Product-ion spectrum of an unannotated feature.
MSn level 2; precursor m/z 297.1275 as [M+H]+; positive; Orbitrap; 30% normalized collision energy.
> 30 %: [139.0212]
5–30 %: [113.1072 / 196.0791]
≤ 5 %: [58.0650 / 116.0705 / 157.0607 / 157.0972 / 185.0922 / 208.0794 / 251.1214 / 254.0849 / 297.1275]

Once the [M+H]+ adduct is accounted for, M = 297.1275 - 1.0073 = 296.1202 Da.
There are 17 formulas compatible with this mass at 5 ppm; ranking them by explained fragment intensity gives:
C14H20N2O3S +2.6 ppm, 100%
C11H21FN2O4S -1.3 ppm, 10%
C12H22F2N2S2 +3.3 ppm, 9%
C9H15F3N6O2 -2.1 ppm, 7%
C10H19F2N4O2P -3.9 ppm, 7%
Selected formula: C14H20N2O3S (error +2.6 ppm, RDBE 6).
Fragment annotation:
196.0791 C10H14NOS+, loss of C4H7NO2
139.0212 C7H7OS+, loss of C7H14N2O2
113.1072 C6H13N2+, loss of C8H8O3S
Cleaved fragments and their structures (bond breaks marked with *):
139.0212 *C(=O)c1ccc(CC)s1
113.1072 *CN1CCCN(*)CC1
The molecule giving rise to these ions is CCc1ccc(C(=O)N2CCCN(CC(=O)O)CC2)s1 (C14H20N2O3S).
